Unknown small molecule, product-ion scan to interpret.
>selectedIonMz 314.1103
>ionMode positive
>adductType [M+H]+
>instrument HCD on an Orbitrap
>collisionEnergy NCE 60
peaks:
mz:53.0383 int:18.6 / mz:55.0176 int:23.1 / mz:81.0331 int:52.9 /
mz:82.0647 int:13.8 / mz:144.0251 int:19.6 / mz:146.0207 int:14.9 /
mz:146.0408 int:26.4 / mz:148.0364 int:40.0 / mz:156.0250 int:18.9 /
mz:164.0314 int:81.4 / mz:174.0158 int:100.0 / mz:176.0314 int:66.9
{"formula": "C14H14F3N3O2", "smiles": "O=C1CC2(CCN(C(=O)c3cncc(C(F)(F)F)c3)C2)CN1"}
